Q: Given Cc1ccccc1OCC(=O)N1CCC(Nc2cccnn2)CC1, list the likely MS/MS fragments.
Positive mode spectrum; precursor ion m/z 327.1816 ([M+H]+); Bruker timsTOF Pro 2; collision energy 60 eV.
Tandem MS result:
134.072 14 C7H8N3+
121.066 11 C8H9O+
120.056 9 C6H6N3+
107.061 6 C6H7N2+
96.056 18 C4H6N3+
93.071 7 C7H9+
91.055 100 C7H7+
82.066 11 C5H8N+
